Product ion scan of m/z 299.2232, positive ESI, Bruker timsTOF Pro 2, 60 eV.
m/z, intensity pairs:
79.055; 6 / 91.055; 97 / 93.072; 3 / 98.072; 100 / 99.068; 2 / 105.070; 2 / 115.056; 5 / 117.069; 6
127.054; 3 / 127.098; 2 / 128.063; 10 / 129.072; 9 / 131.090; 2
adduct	[M+H]+
formula	C18H26N4
groups	secondary amine; benzene ring
smiles	Cc1nnc(CNC2CCCCC2Cc2ccccc2)n1C
